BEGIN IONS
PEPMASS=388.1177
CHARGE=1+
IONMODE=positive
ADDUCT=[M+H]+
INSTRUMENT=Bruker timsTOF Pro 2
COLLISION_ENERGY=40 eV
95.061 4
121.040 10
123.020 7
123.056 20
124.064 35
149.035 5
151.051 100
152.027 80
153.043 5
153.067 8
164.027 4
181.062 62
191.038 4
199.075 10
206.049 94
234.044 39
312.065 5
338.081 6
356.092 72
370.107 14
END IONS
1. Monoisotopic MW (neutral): 387.1098
2. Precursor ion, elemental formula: C18H19ClN5O3+
3. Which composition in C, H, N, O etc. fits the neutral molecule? C18H18ClN5O3
4. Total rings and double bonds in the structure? 12
5. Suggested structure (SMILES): COCCn1nc(C(=O)Nc2cnn(-c3cccc(Cl)c3)c2C)ccc1=O
